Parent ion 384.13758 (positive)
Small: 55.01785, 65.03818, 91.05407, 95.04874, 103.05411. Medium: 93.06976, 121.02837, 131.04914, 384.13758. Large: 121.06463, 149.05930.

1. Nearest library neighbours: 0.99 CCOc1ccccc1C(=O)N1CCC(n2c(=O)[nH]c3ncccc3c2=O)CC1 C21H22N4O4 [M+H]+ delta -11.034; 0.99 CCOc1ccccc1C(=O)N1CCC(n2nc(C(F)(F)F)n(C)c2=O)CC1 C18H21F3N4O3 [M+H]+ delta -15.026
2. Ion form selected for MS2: [M+H]+
3. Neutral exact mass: 383.1304
4. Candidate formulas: C20H21N3O3S (-0.2 ppm), C28H17NO (-1.9 ppm), C13H18FN9O2S (+3.9 ppm); 60 CHNOPSFCl formulas within 5 ppm
5. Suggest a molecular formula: C20H21N3O3S
6. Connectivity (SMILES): CCOc1ccccc1C(=O)N1CCC(c2nnc(-c3ccsc3)o2)CC1
7. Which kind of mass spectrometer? Orbitrap ID-X
8. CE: merged NCE 20/30/60
